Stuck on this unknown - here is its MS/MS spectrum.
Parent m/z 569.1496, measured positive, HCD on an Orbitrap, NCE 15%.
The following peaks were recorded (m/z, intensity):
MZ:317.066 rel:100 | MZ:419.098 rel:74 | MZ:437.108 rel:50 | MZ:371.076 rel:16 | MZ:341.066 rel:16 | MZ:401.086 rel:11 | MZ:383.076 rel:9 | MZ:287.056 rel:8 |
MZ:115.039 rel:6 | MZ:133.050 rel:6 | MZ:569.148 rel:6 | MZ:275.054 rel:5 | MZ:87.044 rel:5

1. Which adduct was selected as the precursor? [M+H]+
2. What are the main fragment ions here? 437.108 C20H21O11+; 419.098 C20H19O10+; 401.086 C20H17O9+; 383.076 C20H15O8+; 371.076 C19H15O8+; 341.066 C18H13O7+; 317.066 C16H13O7+; 287.056 C15H11O6+
3. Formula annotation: C25H28O15
4. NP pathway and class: Shikimates and Phenylpropanoids; Xanthones
5. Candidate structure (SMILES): COc1cc2c(=O)c3c(O)c(C4OC(COC5OCC(O)(CO)C5O)C(O)C(O)C4O)c(O)cc3oc2cc1O
6. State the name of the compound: Polygalaxanthone III
